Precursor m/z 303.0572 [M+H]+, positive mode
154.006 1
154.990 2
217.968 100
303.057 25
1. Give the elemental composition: C12H15ClN2O3S
2. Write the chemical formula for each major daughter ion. 217.968 C7H5ClNO3S+
3. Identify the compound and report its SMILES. C=C(C)CN(C)C(=O)c1ccc(S(N)(=O)=O)cc1Cl
4. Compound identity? 2-chloro-N-methyl-N-(2-methylprop-2-en-1-yl)-4-sulfamoylbenzamide
5. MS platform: Bruker timsTOF Pro 2
6. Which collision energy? 20 eV
7. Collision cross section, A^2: 168.1
